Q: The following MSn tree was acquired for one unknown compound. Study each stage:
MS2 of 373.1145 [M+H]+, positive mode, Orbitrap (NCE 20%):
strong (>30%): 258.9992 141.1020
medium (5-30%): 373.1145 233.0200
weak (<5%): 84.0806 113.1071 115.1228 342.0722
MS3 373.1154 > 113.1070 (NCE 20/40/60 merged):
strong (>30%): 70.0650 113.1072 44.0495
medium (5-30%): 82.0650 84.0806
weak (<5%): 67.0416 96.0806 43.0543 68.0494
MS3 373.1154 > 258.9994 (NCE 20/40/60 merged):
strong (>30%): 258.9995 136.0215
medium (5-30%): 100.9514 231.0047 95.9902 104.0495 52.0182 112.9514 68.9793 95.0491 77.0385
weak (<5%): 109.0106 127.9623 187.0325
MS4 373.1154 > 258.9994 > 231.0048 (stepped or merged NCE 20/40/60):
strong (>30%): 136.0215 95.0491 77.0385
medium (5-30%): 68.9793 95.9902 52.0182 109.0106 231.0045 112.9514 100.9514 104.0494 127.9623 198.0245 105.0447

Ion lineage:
C18H21N4OS2+ -(C12H8N2OS2)-> C6H13N2+
C18H21N4OS2+ -(C6H14N2)-> C12H7N2OS2+ -(CO)-> C11H7N2S2+
Assigned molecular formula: C18H20N4OS2. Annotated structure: CNC1CCCN(C(=O)c2cc3sc(Nc4ccccc4)nc3s2)C1.
